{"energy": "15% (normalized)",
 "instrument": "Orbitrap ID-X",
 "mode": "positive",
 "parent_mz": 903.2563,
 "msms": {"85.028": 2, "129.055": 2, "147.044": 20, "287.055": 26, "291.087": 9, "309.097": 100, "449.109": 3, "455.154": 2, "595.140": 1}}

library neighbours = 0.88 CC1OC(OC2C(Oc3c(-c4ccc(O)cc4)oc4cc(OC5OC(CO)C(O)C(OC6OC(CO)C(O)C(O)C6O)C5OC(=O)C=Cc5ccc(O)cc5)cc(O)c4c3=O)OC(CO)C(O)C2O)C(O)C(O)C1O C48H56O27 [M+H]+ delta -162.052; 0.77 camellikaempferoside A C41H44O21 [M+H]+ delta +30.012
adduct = [M+H]+
neutral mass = 902.2481
formula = C42H46O22
fragments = 309.097 C15H17O7+; 291.087 C15H15O6+; 287.055 C15H11O6+; 147.044 C9H7O2+
diagnostic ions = 147.044 = coumaroyl acylium
class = Flavonoid glycosides
np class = Shikimates and Phenylpropanoids > Flavonoids > Flavonols
groups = ester; phenol; alcohol; glycoside; benzene ring
smiles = CC1OC(OC2C(Oc3c(-c4ccc(O)cc4)oc4cc(OC5OC(CO)C(O)C(O)C5OC(=O)C=Cc5ccc(O)cc5)cc(O)c4c3=O)OC(CO)C(O)C2O)C(O)C(O)C1O
